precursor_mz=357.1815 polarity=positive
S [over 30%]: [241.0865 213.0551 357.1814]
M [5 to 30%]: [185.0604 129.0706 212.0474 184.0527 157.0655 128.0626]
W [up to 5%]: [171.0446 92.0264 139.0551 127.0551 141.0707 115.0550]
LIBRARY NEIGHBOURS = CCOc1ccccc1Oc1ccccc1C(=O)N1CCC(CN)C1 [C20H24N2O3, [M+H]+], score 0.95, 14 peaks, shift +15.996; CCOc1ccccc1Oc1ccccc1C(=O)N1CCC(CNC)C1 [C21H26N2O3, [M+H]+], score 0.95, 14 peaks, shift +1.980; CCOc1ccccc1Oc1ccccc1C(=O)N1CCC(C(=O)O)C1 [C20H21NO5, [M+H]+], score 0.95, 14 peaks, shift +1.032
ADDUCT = [M+H]+
CANDIDATE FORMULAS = C12H26ClFN6O3 (+0.9 ppm), C20H24N2O4 (+1.7 ppm), C18H26F2N2OS (+2.3 ppm), C17H28ClF3O2 (+3.5 ppm), C16H26FN4O2P (-9.9 ppm); 61 CHNOPSFCl formulas within 10 ppm
FORMULA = C20H24N2O4
FRAGMENTS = 241.0865 C15H13O3+; 213.0551 C13H9O3+; 185.0604 C12H9O2+
RDBE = 10
SMILES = C(C)Oc1ccccc1Oc1ccccc1C(=O)N1CCOC(CN)C1
NAME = 1-{4-[2-(2-ethoxyphenoxy)benzoyl]morpholin-2-yl}methanamine
INSTRUMENT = Bruker timsTOF Pro 2
COLLISION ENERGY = 20/40/60 eV combined
CCS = 178.2
